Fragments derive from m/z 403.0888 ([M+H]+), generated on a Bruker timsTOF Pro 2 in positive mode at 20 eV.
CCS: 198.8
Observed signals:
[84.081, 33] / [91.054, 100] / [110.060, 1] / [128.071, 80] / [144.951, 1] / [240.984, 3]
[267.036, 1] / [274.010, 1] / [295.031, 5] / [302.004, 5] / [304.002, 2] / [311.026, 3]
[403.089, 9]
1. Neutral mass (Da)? 402.0805
2. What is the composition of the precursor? C20H20ClN2O3S+
3. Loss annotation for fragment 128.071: C14H10ClNOS
4. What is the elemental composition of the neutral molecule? C20H19ClN2O3S
5. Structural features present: amide; benzene ring; piperidine; thiophene; aryl chloride
6. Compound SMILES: O=C(c1cc(-c2ccc(Cl)s2)on1)N1CCC(OCc2ccccc2)CC1
